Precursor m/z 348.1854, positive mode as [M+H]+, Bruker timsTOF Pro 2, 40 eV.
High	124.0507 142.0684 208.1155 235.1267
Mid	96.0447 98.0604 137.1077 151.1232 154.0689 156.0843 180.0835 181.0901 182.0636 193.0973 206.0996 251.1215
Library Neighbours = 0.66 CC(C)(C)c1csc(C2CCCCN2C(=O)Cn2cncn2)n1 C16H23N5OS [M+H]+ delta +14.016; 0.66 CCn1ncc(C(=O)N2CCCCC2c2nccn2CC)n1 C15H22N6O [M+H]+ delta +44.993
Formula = C17H25N5OS
Rdbe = 8
Smiles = CCn1cc(C(=O)N2CCCCC2c2nc(C(C)(C)C)cs2)nn1
